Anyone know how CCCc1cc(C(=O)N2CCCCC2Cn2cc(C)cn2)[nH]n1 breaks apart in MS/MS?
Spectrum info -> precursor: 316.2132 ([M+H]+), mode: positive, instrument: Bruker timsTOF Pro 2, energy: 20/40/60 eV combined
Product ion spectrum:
| 98.0967 | 11 | = C6H12N+
| 108.0320 | 4 |
| 137.0715 | 52 | = C7H9N2O+
| 234.1612 | 100 | = C13H20N3O+
| 316.2137 | 3 | = C17H26N5O+
CCS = 181.2
